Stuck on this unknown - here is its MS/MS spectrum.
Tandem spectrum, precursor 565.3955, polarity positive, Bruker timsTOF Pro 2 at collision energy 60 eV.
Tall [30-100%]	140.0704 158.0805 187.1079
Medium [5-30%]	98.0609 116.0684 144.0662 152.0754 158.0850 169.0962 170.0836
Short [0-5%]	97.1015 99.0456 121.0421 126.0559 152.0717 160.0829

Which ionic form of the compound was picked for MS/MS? [2M+H]+
m/z 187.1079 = C8H15N2O3+
Formula: C15H26N2O3
Detected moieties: amide; lactam
Annotation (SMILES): C1CCCC(OCCNC(=O)C2CCC(=O)NC2)C1C
